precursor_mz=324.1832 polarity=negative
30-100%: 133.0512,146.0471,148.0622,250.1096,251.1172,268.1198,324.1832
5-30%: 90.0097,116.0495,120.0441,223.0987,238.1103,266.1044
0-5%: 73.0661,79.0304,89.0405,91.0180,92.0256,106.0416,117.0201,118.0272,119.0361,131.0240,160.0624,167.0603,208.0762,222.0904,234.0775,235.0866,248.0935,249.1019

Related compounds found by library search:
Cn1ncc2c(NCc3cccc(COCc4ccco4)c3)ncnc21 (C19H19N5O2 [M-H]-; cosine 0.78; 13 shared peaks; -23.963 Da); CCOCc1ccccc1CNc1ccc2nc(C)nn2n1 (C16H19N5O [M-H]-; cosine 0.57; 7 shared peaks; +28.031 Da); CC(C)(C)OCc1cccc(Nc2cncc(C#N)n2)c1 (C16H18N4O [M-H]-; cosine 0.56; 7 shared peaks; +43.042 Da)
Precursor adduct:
[M-H]-
Candidate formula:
C18H23N5O
For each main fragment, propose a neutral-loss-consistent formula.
250.1096 C14H12N5-; 148.0622 C6H6N5-; 146.0471 C6H4N5-
Title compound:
N-({3-[(tert-butoxy)methyl]phenyl}methyl)-1-methyl-1H-pyrazolo[3,4-d]pyrimidin-4-amine
Predicted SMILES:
Cn1ncc2c(NCc3cccc(COC(C)(C)C)c3)ncnc21
Which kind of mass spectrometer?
Bruker timsTOF Pro 2
Which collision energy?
40 eV
CCS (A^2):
188.7
